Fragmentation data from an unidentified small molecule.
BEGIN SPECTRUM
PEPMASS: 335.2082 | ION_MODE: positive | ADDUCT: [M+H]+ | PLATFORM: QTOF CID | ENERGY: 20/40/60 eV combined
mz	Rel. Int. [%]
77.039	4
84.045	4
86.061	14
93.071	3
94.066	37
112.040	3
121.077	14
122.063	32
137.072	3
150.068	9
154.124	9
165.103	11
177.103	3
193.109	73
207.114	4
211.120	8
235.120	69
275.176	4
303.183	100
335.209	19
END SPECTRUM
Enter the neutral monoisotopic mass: 334.2005. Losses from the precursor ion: CH4O (methanol) to 303.183. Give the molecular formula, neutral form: C17H26N4O3. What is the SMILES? COC1CCCC1C1COCCN1C(=O)C1CCCc2[nH]nnc21.
